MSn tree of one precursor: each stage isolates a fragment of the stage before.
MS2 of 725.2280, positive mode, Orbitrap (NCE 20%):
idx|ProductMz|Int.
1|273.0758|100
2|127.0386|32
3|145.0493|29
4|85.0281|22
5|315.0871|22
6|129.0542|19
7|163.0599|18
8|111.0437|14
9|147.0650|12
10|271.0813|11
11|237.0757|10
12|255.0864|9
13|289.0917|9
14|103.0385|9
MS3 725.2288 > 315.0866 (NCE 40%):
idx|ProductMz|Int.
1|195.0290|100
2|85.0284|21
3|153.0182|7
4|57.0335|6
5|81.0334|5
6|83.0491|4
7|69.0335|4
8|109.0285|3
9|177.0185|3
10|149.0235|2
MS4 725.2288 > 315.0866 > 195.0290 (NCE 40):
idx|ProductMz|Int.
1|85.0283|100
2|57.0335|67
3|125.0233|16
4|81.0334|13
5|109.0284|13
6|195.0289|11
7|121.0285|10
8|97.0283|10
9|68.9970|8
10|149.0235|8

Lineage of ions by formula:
C33H41O18+ -(C16H26O12)-> C17H15O6+ -(C8H8O)-> C9H7O5+
Question: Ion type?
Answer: [M+H]+
Question: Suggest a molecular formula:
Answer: C33H40O18
Question: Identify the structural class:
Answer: Phenylpropanoids and polyketides > Flavonoids > Flavonoid glycosides
Question: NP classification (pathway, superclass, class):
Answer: Shikimates and Phenylpropanoids > Flavonoids
Question: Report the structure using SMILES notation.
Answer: CC1OC(OC2C(Oc3cc(O)c4c(c3)OC(c3ccc(O)cc3)CC4=O)OC(COC(=O)CC(C)(O)CC(=O)O)C(O)C2O)C(O)C(O)C1O
Question: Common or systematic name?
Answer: Melitidin
